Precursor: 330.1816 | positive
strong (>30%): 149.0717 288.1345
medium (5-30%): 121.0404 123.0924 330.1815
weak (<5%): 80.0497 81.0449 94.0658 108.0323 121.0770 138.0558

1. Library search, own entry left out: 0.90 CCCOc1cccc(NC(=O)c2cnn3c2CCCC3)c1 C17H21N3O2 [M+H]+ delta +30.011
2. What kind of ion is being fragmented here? [M+H]+
3. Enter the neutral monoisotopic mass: 329.1739
4. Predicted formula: C18H23N3O3
5. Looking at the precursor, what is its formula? C18H24N3O3+
6. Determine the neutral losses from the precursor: C3H6 (propene) to 288.1345
7. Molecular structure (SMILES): COc1ccc(NC(=O)c2cnn3c2CCCC3)cc1OC(C)C
8. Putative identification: N-[4-methoxy-3-(propan-2-yloxy)phenyl]-4H,5H,6H,7H-pyrazolo[1,5-a]pyridine-3-carboxamide
9. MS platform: Bruker timsTOF Pro 2
10. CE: stepped 20/40/60 eV
11. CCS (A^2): 187.5
